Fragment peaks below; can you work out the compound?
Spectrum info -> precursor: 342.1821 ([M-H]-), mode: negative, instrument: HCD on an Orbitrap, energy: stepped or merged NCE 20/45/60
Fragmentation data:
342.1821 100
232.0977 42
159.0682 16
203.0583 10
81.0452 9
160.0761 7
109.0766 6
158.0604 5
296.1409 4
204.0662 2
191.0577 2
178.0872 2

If [M-H]- is correct, the neutral compound is 342.1821 + 1.0073 = 343.1894 Da.
There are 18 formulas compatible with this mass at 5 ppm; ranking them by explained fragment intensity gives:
C19H25N3O3 -0.6 ppm, 100%
C12H25N9OS -2.6 ppm, 98%
C9H23F2N9O3 +0.5 ppm, 91%
Rather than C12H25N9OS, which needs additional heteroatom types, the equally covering C19H25N3O3 is selected (-0.6 ppm, RDBE 9).
Annotated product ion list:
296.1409 C17H18N3O2-, loss of ethanol (C2H6O)
232.0977 C13H14NO3-, loss of C6H10N2
203.0583 C11H9NO3-, loss of C8H15N2
160.0761 C10H10NO-, loss of C9H14N2O2
159.0682 C10H9NO-, loss of C9H15N2O2
158.0604 C10H8NO-, loss of C9H16N2O2
109.0766 C6H9N2-, loss of C13H15NO3
81.0452 C4H5N2-, loss of C15H19NO3
Fragmentation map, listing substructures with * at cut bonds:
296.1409 *C(=O)C1=C(C)NC2=C(C(=O)CCC2)C1c1cnn(CC)c1C
232.0977 *C1C(C(=O)OCC)=C(C)NC2=C1C(=O)CCC2
203.0583 *OC(=O)C1=C(C)NC2=C(C(=O)CCC2)C1*
160.0761 *C1=C(C)NC2=C(C(=O)CCC2)C1*
Annotated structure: ethyl 4-(1-ethyl-5-methyl-1H-pyrazol-4-yl)-2-methyl-5-oxo-1,4,5,6,7,8-hexahydro-3-quinolinecarboxylate (C19H25N3O3), CCOC(=O)C1=C(C)NC2=C(C(=O)CCC2)C1c1cnn(CC)c1C
